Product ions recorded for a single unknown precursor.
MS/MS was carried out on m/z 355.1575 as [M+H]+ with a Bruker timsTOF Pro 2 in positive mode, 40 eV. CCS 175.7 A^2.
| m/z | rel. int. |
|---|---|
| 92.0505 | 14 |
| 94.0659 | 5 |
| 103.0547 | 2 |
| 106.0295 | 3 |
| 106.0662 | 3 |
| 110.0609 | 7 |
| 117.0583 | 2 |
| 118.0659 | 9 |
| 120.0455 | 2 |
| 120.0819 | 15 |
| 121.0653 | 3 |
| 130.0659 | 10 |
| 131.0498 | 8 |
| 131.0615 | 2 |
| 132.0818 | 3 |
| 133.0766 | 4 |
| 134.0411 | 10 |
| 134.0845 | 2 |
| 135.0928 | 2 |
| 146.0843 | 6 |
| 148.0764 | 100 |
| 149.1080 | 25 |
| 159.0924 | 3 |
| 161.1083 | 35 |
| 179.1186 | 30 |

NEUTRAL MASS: 354.1492
PRECURSOR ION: C19H20FN4O2+
FRAGMENTS: 146.0843 C9H10N2+, 134.0411 C8H5FN+, 121.0653 C8H9O+
FORMULA: C19H19FN4O2
RDBE: 12
GROUPS: nitrile; urea; benzene ring; pyridine; aryl fluoride
NAME: 1-[(4-cyano-3-fluorophenyl)methyl]-3-methyl-3-[(2R,3S)-2-(pyridin-3-yl)oxolan-3-yl]urea
SMILES: CN(C(=O)NCc1ccc(C#N)c(F)c1)C1CCOC1c1cccnc1
